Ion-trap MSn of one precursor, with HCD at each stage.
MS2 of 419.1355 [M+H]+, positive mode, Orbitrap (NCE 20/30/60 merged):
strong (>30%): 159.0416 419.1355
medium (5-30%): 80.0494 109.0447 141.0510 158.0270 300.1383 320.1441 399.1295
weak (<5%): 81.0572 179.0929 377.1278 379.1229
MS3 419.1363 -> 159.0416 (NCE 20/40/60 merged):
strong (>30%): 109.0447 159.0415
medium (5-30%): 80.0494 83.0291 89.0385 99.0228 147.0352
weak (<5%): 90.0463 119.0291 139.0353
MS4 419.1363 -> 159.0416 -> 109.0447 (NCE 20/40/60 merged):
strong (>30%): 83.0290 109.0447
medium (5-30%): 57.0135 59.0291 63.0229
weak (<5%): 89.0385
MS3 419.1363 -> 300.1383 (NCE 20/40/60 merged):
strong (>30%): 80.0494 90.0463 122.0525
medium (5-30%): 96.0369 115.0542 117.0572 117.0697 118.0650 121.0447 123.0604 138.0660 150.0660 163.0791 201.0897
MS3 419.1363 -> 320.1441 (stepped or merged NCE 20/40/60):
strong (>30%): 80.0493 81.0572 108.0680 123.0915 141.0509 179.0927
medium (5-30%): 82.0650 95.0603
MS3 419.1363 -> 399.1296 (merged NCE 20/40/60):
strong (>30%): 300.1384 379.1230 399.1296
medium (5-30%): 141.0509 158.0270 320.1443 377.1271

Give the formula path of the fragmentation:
C17H22F3N4O3S+ -(C9H16N4O3S)-> C8H6F3+ -(CF2)-> C7H6F+
C17H22F3N4O3S+ -(FH)-> C17H21F2N4O3S+
Proposed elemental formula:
C17H21F3N4O3S
Structure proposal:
C(c1cccc(C(F)(F)F)c1)n1nc(C2CCN(S(C)(=O)=O)CC2)n(C)c1=O
